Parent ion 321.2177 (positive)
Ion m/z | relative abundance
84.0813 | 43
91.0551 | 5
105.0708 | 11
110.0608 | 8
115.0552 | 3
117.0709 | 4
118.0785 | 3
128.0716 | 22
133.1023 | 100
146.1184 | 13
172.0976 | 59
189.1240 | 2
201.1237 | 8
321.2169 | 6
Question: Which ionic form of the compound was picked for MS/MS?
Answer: [M+H]+
Question: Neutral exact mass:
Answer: 320.2100
Question: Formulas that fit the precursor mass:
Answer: C18H28N2O3 (+1.3 ppm), C16H33O4P (-3.8 ppm), C17H33ClO3 (-4.4 ppm); 16 CHNOPSFCl formulas within 10 ppm
Question: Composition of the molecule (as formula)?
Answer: C18H28N2O3
Question: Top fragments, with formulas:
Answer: 201.1237 C9H17N2O3+; 172.0976 C8H14NO3+; 146.1184 C7H16NO2+; 133.1023 C10H13+; 128.0716 C6H10NO2+; 110.0608 C6H8NO+; 105.0708 C8H9+; 84.0813 C5H10N+
Question: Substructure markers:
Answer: 91.0551 = benzyl/tropylium; 84.0813 = tetrahydropyridinium (piperidine type)
Question: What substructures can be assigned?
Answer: alcohol; urea; benzene ring; piperidine
Question: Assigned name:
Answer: 3-(2-hydroxyethoxy)-N-[(2,4,6-trimethylphenyl)methyl]piperidine-1-carboxamide
Question: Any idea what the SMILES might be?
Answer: Cc1cc(C)c(CNC(=O)N2CCCC(OCCO)C2)c(C)c1
Question: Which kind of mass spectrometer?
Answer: Bruker timsTOF Pro 2
Question: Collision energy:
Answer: stepped 20/40/60 eV
Question: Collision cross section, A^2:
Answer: 175.6
